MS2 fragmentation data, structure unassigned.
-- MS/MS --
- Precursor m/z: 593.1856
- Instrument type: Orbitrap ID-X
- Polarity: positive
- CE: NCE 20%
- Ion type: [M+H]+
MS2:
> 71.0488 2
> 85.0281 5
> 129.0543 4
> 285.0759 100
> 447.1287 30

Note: [M+H]+ assumed; M = 593.1856 - 1.0073 = 592.1783 Da.
Searched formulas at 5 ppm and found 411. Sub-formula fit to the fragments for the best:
C34H34Cl2O5 0.0 ppm, 100%
C31H22F2N8O3 +0.1 ppm, 100%
C33H34ClO6P +0.3 ppm, 100%
C28H32O14 -1.5 ppm, 100%
Equal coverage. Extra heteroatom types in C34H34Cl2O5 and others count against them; C28H32O14 stands (-1.5 ppm, RDBE 13).
Annotated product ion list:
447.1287 C22H23O10+, loss of an anhydro-deoxyhexose (C6H10O4)
285.0759 C16H13O5+, loss of C12H20O9
129.0543 C6H9O3+, loss of C22H24O11
85.0281 C4H5O2+, loss of C24H28O12
Formula C28H32O14 - structure COc1ccc(-c2coc3cc(OC4OC(COC5OC(C)C(O)C(O)C5O)C(O)C(O)C4O)cc(O)c3c2=O)cc1.
